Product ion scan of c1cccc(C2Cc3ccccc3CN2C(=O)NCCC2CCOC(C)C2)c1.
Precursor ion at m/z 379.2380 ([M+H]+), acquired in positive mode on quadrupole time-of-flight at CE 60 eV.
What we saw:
# mz,norm. int.,Annotation
91.055,24,C7H7+
103.055,3,C8H7+
115.055,100,C9H7+
118.065,2,C8H8N+
130.066,5,C9H8N+
132.081,3,C9H10N+
165.070,7,
178.078,68,C14H10+
191.086,5,C15H11+
192.093,3,C15H12+
193.102,16,C15H13+
CCS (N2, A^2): 192.6
